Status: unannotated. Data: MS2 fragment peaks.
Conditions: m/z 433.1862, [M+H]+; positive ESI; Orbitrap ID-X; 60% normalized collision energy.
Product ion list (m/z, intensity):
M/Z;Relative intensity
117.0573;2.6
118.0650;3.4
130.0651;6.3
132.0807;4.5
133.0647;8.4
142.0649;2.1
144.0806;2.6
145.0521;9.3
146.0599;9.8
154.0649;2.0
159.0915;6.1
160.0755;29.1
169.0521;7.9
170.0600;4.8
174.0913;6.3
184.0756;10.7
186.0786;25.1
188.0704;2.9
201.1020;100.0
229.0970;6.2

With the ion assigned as [M+H]+, the free molecule has mass 433.1862 - 1.0073 = 432.1789.
Q: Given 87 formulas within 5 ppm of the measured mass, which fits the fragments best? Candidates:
C19H25ClN8O2 +0.1 ppm, 100%
C18H25N8O3P +0.5 ppm, 100%
C14H22F2N10O4 -1.0 ppm, 100%
C19H24F4N4O3 +1.1 ppm, 100%
C24H24N4O4 -1.9 ppm, 100%
Equal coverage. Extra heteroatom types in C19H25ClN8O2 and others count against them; C24H24N4O4 stands (-1.9 ppm, RDBE 15).
Candidate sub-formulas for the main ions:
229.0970 C13H13N2O2+, loss of C11H12N2O2
201.1020 C12H13N2O+, loss of C12H12N2O3
186.0786 C11H10N2O+, loss of C13H15N2O3
184.0756 C12H10NO+, loss of C12H15N3O3
174.0913 C11H12NO+, loss of C13H13N3O3
169.0521 C11H7NO+, loss of C13H18N3O3
160.0755 C10H10NO+, loss of C14H15N3O3
159.0915 C10H11N2+, loss of C14H14N2O4; tryptophan immonium
130.0651 C9H8N+, loss of C15H17N3O4; indolylmethyl (quinolinium)
Hence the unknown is COc1ccc(-c2n[nH]c(C)c2CC(=O)NC(Cc2c[nH]c3ccccc23)C(=O)O)cc1, corresponding to C24H24N4O4.
Compound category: Organic acids and derivatives / Carboxylic acids and derivatives
